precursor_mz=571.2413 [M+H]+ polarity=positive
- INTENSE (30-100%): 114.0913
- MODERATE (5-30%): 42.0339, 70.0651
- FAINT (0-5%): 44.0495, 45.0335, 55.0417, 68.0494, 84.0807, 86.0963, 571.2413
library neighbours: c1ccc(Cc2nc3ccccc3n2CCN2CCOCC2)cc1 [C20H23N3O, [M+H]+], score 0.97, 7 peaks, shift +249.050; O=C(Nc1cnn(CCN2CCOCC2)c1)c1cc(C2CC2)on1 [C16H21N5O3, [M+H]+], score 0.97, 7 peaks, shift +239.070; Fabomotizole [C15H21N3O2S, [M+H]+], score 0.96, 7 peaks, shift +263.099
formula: C29H30N8O5
fragments: 114.0913 C6H12NO+; 84.0807 C5H10N+; 70.0651 C4H8N+; 42.0339 C2H4N+
groups: amide, tertiary amine, benzene ring, pyridine, morpholine, imidazole
smiles: CCn1c(-c2nonc2N)nc2cnc(Oc3cccc(NC(=O)c4ccc(OCCN5CCOCC5)cc4)c3)cc21
instrument: Orbitrap ID-X, MSn scans merged into one pseudo-MS2
collision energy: stepped or merged NCE 20/40/45/60
